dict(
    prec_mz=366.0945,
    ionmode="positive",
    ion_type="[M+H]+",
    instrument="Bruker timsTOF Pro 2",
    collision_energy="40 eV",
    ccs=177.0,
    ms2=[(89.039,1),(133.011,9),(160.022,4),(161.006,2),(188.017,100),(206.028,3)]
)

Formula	C16H19N3O3S2
Groups	amide, sulfonamide, benzene ring, piperazine, thiazole
Smiles	C1CN(S(C)(=O)=O)C(C)CN1C(=O)c1ncsc1-c1ccccc1
